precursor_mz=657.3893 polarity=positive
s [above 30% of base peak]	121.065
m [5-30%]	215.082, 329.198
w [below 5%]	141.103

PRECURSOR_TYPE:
[2M+H]+
Which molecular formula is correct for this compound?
C18H24N4O2
Which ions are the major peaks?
329.198 C18H25N4O2+; 215.082 C12H11N2O2+; 121.065 C8H9O+
Key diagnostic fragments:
121.065 = methoxybenzyl
Compound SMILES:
CNCC1CCN(C(=O)c2cnn(Cc3ccc(OC)cc3)c2)C1
Instrument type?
Bruker timsTOF Pro 2
Energy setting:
60 eV
Collision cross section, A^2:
251.3
